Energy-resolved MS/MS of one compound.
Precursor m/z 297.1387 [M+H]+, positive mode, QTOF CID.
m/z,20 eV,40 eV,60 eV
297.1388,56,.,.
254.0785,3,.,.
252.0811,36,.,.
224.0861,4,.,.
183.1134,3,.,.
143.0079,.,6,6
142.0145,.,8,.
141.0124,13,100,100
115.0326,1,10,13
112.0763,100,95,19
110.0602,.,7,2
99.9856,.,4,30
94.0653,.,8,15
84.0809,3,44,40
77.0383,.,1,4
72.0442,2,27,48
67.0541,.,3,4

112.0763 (C6H10NO+) is most intense at low collision energy but is overtaken by 141.0124 (C5H5N2OS+) at high collision energy.
1. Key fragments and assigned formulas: 252.0811 C11H14N3O2S+; 141.0124 C5H5N2OS+; 115.0326 C4H7N2S+; 112.0763 C6H10NO+; 94.0653 C6H8N+; 84.0809 C5H10N+; 72.0442 C3H6NO+
2. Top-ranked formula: C13H20N4O2S
3. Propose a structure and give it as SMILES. s1nc(C)cc1NC(=O)C1CCN(C(=O)N(C)C)CC1
4. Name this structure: N1,N1-dimethyl-N4-(3-methyl-1,2-thiazol-5-yl)piperidine-1,4-dicarboxamide
